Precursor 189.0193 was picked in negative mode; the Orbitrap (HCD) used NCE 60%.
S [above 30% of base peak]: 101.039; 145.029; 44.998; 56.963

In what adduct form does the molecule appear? [M-H]-. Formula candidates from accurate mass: C10H6O4 (-0.2 ppm), C8H8F2OS (+1.0 ppm), C5H7ClN4O2 (+4.3 ppm). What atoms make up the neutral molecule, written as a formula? C10H6O4. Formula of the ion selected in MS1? C10H5O4-. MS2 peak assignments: 145.029 C9H5O2-, 101.039 C8H5-, 44.998 CHO2-. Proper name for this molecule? chromocarb. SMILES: O=C(O)c1cc(=O)c2ccccc2o1.
